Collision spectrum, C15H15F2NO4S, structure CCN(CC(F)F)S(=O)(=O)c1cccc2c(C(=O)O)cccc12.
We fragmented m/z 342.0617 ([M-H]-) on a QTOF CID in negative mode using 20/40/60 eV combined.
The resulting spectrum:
64.971 (40), 126.047 (172), 172.025 (429), 190.010 (228), 298.073 (999), 342.063 (189)
Ion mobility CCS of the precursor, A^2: 174.5
